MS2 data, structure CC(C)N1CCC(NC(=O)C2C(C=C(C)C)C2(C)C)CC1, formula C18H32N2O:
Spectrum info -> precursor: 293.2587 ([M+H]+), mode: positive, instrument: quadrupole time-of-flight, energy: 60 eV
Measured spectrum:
mz <- c(67.054, 69.034, 77.039, 79.054, 81.070, 84.081, 91.054, 93.070, 94.041, 95.086, 105.070, 108.093, 109.065, 121.065, 123.116, 126.128)
intensity <- c(14, 4, 25, 61, 100, 13, 21, 27, 3, 21, 15, 7, 8, 5, 8, 9)
ion <- c("C5H7+", "C4H5O+", "C6H5+", "C6H7+", "C6H9+", "C5H10N+", "C7H7+", "C7H9+", "C6H6O+", "C7H11+", "C8H9+", "C8H12+", "C7H9O+", "C8H9O+", "C9H15+", "C8H16N+")
Collision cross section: 180.0
